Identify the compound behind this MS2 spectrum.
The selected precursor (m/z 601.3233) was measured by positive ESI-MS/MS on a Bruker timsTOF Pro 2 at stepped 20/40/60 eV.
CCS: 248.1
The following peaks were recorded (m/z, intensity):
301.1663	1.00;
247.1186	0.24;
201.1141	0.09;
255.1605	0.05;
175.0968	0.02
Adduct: [2M+H]+
Formula: C16H20N4O2
Groups: amide; benzene ring
Name: 2-(cyclopropylmethoxy)-N-[3-(4-methyl-4H-1,2,4-triazol-3-yl)phenyl]propanamide
Smiles: CC(OCC1CC1)C(=O)Nc1cccc(-c2nncn2C)c1
